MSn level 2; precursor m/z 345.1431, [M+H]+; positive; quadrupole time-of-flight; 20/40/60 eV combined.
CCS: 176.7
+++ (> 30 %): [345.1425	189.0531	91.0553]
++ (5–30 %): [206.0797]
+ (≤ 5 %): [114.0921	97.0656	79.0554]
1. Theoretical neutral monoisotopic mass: 344.1348
2. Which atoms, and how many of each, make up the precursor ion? C16H20F3N2O3+
3. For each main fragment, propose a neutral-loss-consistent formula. 206.0797 C9H11F3NO+; 189.0531 C9H8F3O+; 114.0921 C6H12NO+
4. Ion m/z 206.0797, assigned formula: C9H11F3NO+
5. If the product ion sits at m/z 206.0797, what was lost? C7H9NO2
6. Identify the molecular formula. C16H19F3N2O3
7. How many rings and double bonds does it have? 7
8. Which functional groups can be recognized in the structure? urea, benzene ring, trifluoromethyl
9. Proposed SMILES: O=C(NCc1ccccc1OCC(F)(F)F)NC1CC2CCC1O2
10. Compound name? 3-[(1S,2R,4R)-7-oxabicyclo[2.2.1]heptan-2-yl]-1-{[2-(2,2,2-trifluoroethoxy)phenyl]methyl}urea
